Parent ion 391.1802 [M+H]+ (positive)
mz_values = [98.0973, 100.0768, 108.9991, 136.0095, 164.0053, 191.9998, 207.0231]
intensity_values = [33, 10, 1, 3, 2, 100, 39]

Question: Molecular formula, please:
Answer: C19H26N4O3S
Question: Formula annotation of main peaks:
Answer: 191.9998 C8H4N2O2S+, 100.0768 C5H10NO+, 98.0973 C6H12N+
Question: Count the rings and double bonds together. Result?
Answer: 9
Question: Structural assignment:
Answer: COc1cccc2sc(NC(=O)N3CCC(CN4CCOCC4)CC3)nc12
Question: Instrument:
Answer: Bruker timsTOF Pro 2
Question: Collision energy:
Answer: 60 eV
Question: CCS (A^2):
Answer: 194.9
